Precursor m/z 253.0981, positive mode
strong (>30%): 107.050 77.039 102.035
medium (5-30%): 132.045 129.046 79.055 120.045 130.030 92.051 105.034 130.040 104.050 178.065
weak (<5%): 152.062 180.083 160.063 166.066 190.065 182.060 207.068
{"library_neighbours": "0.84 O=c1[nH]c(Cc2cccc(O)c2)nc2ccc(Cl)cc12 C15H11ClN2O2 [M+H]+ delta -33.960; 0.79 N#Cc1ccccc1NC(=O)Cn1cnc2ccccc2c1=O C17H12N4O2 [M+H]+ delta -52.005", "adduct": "[M+H]+", "neutral_mass": "252.0899", "formula": "C15H12N2O2", "fragments": "129.046 C8H5N2+, 107.050 C7H7O+, 77.039 C6H5+", "diagnostic_ions": "107.050 = hydroxybenzyl, 77.039 = phenyl", "class": "Organoheterocyclic compounds / Diazanaphthalenes", "np_class": "Alkaloids > Anthranilic acid alkaloids > Quinazoline alkaloids", "groups": "phenol, benzene ring, pyrimidine", "smiles": "O=c1[nH]c(Cc2ccc(O)cc2)nc2ccccc12", "name": "2-(4-hydroxybenzyl)quinazolin-4(3H)-one", "instrument": "Bruker timsTOF Pro 2", "collision_energy": "60 eV"}
